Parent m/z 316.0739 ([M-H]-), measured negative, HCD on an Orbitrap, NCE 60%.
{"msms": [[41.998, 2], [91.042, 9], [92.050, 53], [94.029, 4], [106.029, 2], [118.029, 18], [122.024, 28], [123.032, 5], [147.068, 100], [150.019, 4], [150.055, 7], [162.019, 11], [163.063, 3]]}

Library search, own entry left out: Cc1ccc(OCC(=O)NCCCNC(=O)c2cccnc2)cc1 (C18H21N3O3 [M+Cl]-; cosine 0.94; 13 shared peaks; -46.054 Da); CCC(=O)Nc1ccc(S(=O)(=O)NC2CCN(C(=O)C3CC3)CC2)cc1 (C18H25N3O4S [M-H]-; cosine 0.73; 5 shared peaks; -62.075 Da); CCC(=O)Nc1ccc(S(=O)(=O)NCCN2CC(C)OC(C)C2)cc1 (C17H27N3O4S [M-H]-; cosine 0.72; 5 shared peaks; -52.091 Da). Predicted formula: C17H16ClNO3. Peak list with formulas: 162.019 C8H4NO3-; 147.068 C9H9NO-; 118.029 C7H4NO-; 92.050 C6H6N-; 91.042 C6H5N-. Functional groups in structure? ester, amide, benzene ring, aryl chloride. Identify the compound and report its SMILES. CCC(=O)Nc1ccc(C(=O)OCc2ccccc2Cl)cc1. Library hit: 2-chlorobenzyl 4-(propionylamino)benzoate.
